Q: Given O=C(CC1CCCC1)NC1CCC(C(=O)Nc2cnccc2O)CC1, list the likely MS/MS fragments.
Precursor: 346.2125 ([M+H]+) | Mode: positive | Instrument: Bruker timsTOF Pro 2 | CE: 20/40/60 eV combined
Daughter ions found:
83.086   3 = C6H11+ | 111.056   100 = C5H7N2O+ | 126.092   63 = C7H12NO+ | 175.087   3 = C10H11N2O+ | 200.119   3 = C12H14N3+ | 218.130   21 = C12H16N3O+ | 236.165   2 = C14H22NO2+ | 328.202   6 = C19H26N3O2+ | 346.213   43 = C19H28N3O3+
